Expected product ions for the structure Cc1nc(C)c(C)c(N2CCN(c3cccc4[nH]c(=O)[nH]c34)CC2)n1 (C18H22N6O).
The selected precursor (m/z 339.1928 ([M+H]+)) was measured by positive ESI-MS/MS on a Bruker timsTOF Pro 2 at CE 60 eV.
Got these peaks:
mass: [80.050, 82.065, 121.076, 123.092, 131.061, 132.068, 134.048, 137.108, 148.088, 150.103, 162.103, 164.119]
I: [0.36, 0.13, 0.33, 0.42, 0.21, 0.14, 0.26, 0.24, 0.22, 0.15, 0.17, 1.00]
assignment: [null, null, "C7H9N2+", "C7H11N2+", "C8H7N2+", "C8H8N2+", null, null, "C8H10N3+", "C8H12N3+", "C9H12N3+", "C9H14N3+"]
Ion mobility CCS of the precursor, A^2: 184.3
